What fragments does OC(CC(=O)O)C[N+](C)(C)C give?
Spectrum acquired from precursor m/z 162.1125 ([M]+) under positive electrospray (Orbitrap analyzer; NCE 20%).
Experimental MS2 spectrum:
strong (>30%): 162.1124
medium (5-30%): 60.0806 85.0281 102.0911 103.0387
weak (<5%): 43.0177 84.0441
